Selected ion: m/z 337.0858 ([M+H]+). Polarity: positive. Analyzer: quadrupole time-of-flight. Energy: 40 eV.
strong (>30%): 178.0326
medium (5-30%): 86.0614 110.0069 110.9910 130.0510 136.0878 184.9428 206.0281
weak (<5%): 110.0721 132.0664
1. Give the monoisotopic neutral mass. 336.0780
2. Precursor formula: C15H17N2O5S+
3. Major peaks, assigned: 206.0281 C10H8NO2S+; 178.0326 C9H8NOS+; 132.0664 C5H10NO3+; 130.0510 C5H8NO3+; 86.0614 C4H8NO+
4. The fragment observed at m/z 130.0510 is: C5H8NO3+
5. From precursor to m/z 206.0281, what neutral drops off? C5H9NO3
6. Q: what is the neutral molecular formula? C15H16N2O5S
7. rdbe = 9
8. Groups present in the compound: carboxylic acid; amide; morpholine; thiophene
9. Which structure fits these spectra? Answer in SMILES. Cc1oc(-c2cccs2)nc1CC(=O)N1CCOC(C(=O)O)C1
10. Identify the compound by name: 4-{2-[5-methyl-2-(thiophen-2-yl)-1,3-oxazol-4-yl]acetyl}morpholine-2-carboxylic acid
